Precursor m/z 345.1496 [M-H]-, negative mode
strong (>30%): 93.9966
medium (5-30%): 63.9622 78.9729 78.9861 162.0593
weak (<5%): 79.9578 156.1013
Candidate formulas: C12H27FN2O6S (-1.5 ppm), C15H26N2O5S (+1.8 ppm), C13H23ClF4N4 (+6.2 ppm), C19H18N6O (+7.7 ppm); 64 CHNOPSFCl formulas within 10 ppm. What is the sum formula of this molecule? C15H26N2O5S. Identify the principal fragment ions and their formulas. 162.0593 C6H12NO2S-, 156.1013 C8H14NO2-, 93.9966 CH4NO2S-, 78.9861 CH3O2S-, 78.9729 HNO2S-, 63.9622 O2S-. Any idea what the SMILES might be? CS(=O)(=O)N1CCC(C(=O)NC2(CC(=O)O)CCCCC2)CC1. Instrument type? Bruker timsTOF Pro 2. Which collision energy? 60 eV. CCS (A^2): 180.8.
